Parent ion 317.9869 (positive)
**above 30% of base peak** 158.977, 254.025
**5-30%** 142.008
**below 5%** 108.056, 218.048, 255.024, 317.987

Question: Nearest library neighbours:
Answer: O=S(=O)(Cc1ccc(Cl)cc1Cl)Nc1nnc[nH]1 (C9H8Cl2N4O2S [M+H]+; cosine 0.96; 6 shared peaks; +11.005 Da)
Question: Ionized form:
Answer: [M+H]+
Question: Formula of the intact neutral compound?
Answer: C11H9Cl2N3O2S
Question: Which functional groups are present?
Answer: sulfonamide, benzene ring, pyrimidine, aryl chloride
Question: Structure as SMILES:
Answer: O=S(=O)(Cc1c(Cl)cccc1Cl)Nc1ncccn1
Question: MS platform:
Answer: Bruker timsTOF Pro 2
Question: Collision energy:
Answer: 20 eV
Question: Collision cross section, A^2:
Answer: 157.0
